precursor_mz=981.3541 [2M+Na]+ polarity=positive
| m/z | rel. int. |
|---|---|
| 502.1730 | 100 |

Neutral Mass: 479.1832
Formula: C24H25F4N3O3
Instrument: Bruker timsTOF Pro 2
Collision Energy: 60 eV
Ccs: 285.2
